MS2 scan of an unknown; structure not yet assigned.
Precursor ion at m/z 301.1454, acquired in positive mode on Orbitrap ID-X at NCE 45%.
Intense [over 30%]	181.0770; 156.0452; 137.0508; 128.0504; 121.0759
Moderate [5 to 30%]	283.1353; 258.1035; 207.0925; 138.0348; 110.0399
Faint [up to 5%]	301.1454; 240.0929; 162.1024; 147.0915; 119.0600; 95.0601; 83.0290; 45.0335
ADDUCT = [M+H]+
NEUTRAL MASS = 300.1386
FORMULA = C16H17FN4O
SMILES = Cc1nc(C(=O)N2CCN(c3ccccn3)CC2)ccc1F
